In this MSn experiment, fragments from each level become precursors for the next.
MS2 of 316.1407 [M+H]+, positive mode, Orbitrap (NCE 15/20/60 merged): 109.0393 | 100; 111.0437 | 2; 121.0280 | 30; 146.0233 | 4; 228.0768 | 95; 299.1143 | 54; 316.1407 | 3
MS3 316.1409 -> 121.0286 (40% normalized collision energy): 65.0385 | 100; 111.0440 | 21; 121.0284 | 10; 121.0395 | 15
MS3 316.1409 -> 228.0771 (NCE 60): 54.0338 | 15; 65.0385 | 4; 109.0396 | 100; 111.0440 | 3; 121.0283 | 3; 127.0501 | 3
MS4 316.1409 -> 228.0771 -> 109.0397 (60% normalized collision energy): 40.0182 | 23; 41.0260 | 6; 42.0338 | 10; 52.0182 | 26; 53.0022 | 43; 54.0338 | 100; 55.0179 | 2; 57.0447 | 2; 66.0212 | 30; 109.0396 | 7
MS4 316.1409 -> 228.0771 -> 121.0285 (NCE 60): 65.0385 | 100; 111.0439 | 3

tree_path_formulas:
C15H18N5O3+ -(C3H8N2O)-> C12H10N3O2+ -(C7H5NO)-> C5H5N2O+
Question: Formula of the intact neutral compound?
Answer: C15H17N5O3
Question: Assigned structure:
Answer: C(=O)(Nc1ccc(C(=O)NCCC(N)=O)cc1)c1ccnn1C
